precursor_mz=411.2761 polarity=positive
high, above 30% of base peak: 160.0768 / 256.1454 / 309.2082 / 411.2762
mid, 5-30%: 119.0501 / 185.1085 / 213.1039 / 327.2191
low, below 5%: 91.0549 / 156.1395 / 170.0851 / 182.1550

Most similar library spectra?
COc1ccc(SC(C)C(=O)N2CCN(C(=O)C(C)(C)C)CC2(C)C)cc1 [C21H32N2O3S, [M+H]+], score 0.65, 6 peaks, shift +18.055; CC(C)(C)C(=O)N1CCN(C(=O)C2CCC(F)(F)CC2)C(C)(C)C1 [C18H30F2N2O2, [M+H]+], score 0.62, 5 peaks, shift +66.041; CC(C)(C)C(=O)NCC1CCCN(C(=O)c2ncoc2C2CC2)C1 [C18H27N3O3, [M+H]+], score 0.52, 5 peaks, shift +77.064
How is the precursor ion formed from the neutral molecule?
[M+H]+
Monoisotopic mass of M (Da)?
410.2682
Candidate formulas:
C19H37F3N4S (-0.7 ppm), C24H34N4O2 (+1.6 ppm), C24H42OS2 (+2.7 ppm), C16H38N6O4S (+3.2 ppm), C19H34F4N4O (+4.8 ppm); 43 CHNOPSFCl formulas within 10 ppm
Molecular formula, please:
C24H34N4O2
Assigned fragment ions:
309.2082 C19H25N4+; 256.1454 C15H18N3O+; 160.0768 C10H10NO+
To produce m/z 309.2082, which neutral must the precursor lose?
C5H10O2
Structural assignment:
c1(Cn2nc(C)cc2C)cccc(C(=O)N2CCN(C(=O)C(C)(C)C)CC2(C)C)c1
Which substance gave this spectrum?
1-(4-{3-[(3,5-dimethyl-1H-pyrazol-1-yl)methyl]benzoyl}-3,3-dimethylpiperazin-1-yl)-2,2-dimethylpropan-1-one
MS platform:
Bruker timsTOF Pro 2
CE:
stepped 20/40/60 eV
Collision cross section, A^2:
196.4
